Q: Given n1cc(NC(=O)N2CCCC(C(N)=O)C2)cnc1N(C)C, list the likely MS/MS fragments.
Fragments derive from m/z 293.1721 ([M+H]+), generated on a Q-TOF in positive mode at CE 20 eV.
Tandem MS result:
165.077 100 (C7H9N4O+)
293.172 49 (C13H21N6O2+)
129.102 34 (C6H13N2O+)
139.098 20 (C6H11N4+)
155.082 15 (C7H11N2O2+)
276.146 11 (C13H18N5O2+)
112.076 7 (C6H10NO+)
127.087 5 (C6H11N2O+)
234.124 2
Collision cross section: 170.5
